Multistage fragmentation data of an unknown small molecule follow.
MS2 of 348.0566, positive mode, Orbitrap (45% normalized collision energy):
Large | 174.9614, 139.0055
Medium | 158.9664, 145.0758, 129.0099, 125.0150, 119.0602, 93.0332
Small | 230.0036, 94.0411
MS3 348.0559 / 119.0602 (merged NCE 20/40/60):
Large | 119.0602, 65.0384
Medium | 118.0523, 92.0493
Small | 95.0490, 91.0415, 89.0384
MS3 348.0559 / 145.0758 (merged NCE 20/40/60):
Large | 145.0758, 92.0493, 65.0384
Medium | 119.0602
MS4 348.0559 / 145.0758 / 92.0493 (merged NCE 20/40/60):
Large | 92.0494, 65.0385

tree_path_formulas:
C16H15ClN3O2S+, minus C9H8ClNO2S gives C7H7N2+
C16H15ClN3O2S+, minus C7H6ClNO2S gives C9H9N2+, minus C3H3N gives C6H6N+
{"adduct": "[M+H]+", "formula": "C16H14ClN3O2S", "smiles": "O=S(=O)(c1ccccc1Cl)N1CC(n2cnc3ccccc32)C1"}
